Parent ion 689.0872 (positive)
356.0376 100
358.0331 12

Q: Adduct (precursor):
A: [2M+Na]+
Q: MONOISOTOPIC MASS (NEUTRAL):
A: 333.0480
Q: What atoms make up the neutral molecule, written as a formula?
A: C16H10ClF2N3O
Q: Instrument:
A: Bruker timsTOF Pro 2
Q: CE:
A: 20 eV
Q: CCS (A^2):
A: 233.3
